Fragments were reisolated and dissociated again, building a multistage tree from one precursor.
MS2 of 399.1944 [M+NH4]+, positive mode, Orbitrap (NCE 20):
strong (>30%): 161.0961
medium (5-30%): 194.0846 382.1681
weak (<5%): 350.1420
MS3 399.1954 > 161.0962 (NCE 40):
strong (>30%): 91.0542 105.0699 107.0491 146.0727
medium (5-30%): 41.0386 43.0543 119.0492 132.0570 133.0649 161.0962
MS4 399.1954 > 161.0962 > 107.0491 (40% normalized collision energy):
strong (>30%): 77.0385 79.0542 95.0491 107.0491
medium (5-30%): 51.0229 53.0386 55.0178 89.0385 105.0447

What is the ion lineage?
C19H31N2O5S+ -(C8H18N2O4S)-> C11H13O+ -(C4H6)-> C7H7O+
Q: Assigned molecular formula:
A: C19H27NO5S
Q: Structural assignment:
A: c1cccc2c1OC(C)(C)CC2C(=O)N(CCOC)C1CCS(=O)(=O)C1
Q: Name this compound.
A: N-(1,1-dioxo-1lambda6-thiolan-3-yl)-N-(2-methoxyethyl)-2,2-dimethyl-3,4-dihydro-2H-1-benzopyran-4-carboxamide
